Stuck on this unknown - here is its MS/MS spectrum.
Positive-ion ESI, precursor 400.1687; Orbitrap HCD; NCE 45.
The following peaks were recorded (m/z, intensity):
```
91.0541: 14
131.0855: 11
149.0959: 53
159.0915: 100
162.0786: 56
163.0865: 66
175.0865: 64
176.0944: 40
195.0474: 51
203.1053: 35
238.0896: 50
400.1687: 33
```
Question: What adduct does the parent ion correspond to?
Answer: [M+H]+
Question: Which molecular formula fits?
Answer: C21H25N3O3S
Question: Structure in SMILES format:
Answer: Cc1nn(CCNS(=O)(=O)c2ccc3c(c2)CCCC3)c(C)c1-c1ccco1
